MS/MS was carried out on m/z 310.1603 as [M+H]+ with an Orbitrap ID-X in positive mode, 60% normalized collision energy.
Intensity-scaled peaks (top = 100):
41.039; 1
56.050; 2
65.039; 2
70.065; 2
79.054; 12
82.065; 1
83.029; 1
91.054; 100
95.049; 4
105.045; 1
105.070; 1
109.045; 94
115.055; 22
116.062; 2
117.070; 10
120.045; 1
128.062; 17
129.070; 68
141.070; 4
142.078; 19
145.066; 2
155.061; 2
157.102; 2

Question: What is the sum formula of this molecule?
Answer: C20H20FNO
Question: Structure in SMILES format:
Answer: O=C(Cc1ccc(F)cc1)N1CC2(CC(c3ccccc3)C2)C1
